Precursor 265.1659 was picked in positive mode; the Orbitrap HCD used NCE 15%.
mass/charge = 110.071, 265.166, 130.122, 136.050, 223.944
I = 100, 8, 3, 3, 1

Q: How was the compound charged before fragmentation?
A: [M+H]+
Q: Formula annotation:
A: C13H20N4O2
Q: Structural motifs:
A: urea, pyrimidine
Q: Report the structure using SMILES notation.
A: c1cc(NC(=O)NC(C)C2CCOCC2)nc(C)n1
